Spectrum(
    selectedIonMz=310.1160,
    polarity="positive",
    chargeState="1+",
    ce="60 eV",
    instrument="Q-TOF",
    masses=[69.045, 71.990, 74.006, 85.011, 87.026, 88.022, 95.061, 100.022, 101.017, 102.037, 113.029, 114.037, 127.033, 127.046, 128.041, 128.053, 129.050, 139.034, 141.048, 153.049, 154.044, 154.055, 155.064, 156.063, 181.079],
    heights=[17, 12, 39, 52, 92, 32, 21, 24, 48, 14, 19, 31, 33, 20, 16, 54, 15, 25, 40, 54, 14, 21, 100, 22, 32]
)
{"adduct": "[M+H]+", "candidate_formulas": "C13H19N5S2 (+1.7 ppm), C12H24ClN3S2 (-4.2 ppm), C9H16F5N3O3 (-8.0 ppm), C8H17FN7O3P (-8.8 ppm), C10H20F4NO3P (-9.6 ppm); 40 CHNOPSFCl formulas within 10 ppm", "formula": "C13H19N5S2", "precursor_ion": "C13H20N5S2+", "smiles": "CCc1nsc(N2CCN(c3nc(C)c(C)s3)CC2)n1", "name": "1-(4,5-dimethyl-1,3-thiazol-2-yl)-4-(3-ethyl-1,2,4-thiadiazol-5-yl)piperazine"}
